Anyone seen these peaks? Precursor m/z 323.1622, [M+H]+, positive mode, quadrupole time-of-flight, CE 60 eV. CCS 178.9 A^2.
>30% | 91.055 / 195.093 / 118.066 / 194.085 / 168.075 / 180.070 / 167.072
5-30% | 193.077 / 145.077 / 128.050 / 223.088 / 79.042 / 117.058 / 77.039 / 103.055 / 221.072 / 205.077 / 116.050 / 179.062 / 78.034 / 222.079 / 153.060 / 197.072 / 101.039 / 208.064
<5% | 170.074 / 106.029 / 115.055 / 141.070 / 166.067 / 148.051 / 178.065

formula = C17H18N6O
groups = amide, aniline nitrogen, benzene ring, pyridine
smiles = CNC(=O)c1cccnc1NCc1ccc(Cn2cncn2)cc1
